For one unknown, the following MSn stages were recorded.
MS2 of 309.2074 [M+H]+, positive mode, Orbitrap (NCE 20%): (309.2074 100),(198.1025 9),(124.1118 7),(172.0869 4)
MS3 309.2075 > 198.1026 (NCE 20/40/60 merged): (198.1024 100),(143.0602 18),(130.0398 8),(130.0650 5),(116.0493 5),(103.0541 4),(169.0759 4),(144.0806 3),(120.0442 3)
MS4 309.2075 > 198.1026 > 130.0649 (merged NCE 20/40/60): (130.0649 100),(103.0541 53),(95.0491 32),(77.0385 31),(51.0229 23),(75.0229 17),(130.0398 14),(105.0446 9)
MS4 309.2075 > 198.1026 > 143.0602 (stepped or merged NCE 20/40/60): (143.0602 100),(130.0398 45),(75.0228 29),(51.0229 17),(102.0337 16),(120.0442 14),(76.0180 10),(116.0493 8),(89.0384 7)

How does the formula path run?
C19H25N4+ -(C7H13N)-> C12H12N3+ -(C3H5N)-> C9H7N2+
Question: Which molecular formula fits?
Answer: C19H24N4
Question: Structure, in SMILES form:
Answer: Cc1nnc(N2CC(N3CC4CCCC4C3)C2)c2ccccc12
